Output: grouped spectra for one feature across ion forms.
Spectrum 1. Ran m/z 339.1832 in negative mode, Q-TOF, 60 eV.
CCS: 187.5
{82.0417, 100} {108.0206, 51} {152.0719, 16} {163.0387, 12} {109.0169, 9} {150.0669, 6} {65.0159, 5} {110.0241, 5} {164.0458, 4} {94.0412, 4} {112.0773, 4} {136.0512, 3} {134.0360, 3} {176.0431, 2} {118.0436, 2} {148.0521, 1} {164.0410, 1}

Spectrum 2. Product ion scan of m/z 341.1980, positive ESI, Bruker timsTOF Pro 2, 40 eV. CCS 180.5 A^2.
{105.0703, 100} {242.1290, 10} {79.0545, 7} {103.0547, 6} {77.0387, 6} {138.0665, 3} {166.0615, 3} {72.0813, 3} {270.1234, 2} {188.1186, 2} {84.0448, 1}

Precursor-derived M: 340.1905 from 339.1832 as [M-H]-, 340.1907 from 341.1980 as [M+H]+.
FORMULA: C19H24N4O2
FRAGMENTS: from the [M+H]+ precursor, 242.1290 C14H16N3O+, 105.0703 C8H9+, 103.0547 C8H7+, 79.0545 C6H7+, 77.0387 C6H5+
SMILES: CC(C)N1CC(C(=O)Nc2ccnn2CCc2ccccc2)CC1=O
